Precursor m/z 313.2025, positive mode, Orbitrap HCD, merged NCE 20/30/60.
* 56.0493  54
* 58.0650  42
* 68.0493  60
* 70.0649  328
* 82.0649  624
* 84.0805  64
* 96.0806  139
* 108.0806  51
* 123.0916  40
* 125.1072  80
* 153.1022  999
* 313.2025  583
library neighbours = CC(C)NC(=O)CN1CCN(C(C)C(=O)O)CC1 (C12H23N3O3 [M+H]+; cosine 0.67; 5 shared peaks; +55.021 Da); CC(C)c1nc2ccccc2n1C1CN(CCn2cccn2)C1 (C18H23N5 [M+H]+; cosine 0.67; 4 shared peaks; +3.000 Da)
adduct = [M+H]+
neutral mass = 312.1950
candidate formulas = C18H24N4O (+0.7 ppm), C8H22F2N10O (+2.0 ppm), C16H29N2O2P (-4.6 ppm); 10 CHNOPSFCl formulas within 5 ppm
formula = C18H24N4O
diagnostic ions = 84.0805 = tetrahydropyridinium (piperidine type)
rdbe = 9
smiles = CC(C)c1nc2ccccc2n1C1CN(C2CCCNC2=O)C1
